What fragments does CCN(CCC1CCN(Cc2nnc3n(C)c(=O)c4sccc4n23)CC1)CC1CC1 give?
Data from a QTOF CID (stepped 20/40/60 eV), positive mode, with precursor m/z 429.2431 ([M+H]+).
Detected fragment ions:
96.0812 (144), 124.1127 (153), 126.1283 (999), 150.0011 (28), 219.0339 (149), 223.2173 (261), 330.1386 (203), 429.2441 (383)
